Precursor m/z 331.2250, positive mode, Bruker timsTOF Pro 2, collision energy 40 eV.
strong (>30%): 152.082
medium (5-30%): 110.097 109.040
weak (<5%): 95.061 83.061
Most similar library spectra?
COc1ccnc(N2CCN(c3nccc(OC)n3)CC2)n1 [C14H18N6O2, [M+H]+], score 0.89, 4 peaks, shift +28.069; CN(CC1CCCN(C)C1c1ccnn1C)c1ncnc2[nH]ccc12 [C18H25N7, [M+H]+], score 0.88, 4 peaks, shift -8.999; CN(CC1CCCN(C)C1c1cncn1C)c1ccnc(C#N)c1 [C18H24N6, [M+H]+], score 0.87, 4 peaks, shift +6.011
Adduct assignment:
[M+H]+
Candidate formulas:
C17H26N6O (+2.8 ppm), C16H31ClN4O (-2.8 ppm), C16H30N2O5 (+6.8 ppm); 17 CHNOPSFCl formulas within 10 ppm
From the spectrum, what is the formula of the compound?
C17H26N6O
Can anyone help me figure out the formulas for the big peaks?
152.082 C7H10N3O+, 110.097 C7H12N+, 109.040 C5H5N2O+, 83.061 C4H7N2+
What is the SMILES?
COc1ccnc(N(C)CC2CCCN(C)C2c2ccnn2C)n1
Chemical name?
4-methoxy-N-methyl-N-{[(2R,3S)-1-methyl-2-(1-methyl-1H-pyrazol-5-yl)piperidin-3-yl]methyl}pyrimidin-2-amine
